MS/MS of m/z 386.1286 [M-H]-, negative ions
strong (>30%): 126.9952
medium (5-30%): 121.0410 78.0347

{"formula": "C20H22ClN3O3", "precursor_ion": "C20H21ClN3O3-", "fragments": "126.9952 C6H4ClO-, 121.0410 C6H5N2O-, 78.0347 C5H4N-", "smiles": "O=C(c1ccncc1)N1CCC(NC(=O)C(C)Oc2ccccc2Cl)CC1", "instrument": "Bruker timsTOF Pro 2", "collision_energy": "60 eV", "ccs": "205.5"}
